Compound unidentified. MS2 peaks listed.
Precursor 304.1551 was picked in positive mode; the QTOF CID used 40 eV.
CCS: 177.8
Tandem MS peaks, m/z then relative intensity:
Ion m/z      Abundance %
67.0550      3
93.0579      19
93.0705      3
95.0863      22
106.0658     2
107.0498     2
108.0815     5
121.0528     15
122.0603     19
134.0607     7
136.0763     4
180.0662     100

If [M+H]+ is correct, the neutral compound is 304.1551 - 1.0073 = 303.1478 Da.
23 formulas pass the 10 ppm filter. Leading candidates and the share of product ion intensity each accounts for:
C17H21NO4 +2.5 ppm, 98%
C15H23F2NOS +3.2 ppm, 98%
C11H22N5O3P +5.9 ppm, 98%
C10H18FN7O3 +7.6 ppm, 98%
Coverage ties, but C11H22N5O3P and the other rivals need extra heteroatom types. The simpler C17H21NO4 is right (+2.5 ppm; RDBE 8).
Subformula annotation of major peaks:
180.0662 C9H10NO3+, loss of C8H12O
134.0607 C8H8NO+, loss of C9H14O3
122.0603 C7H8NO+, loss of C10H14O3
121.0528 C7H7NO+, loss of C10H15O3
108.0815 C7H10N+, loss of C10H12O4
95.0863 C7H11+, loss of C10H11NO4
93.0579 C6H7N+, loss of C11H15O4
The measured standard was 2-[4-(cyclohept-4-ene-1-amido)-3-methylphenoxy]acetic acid (C17H21NO4), SMILES Cc1cc(OCC(=O)O)ccc1NC(=O)C1CCC=CCC1.
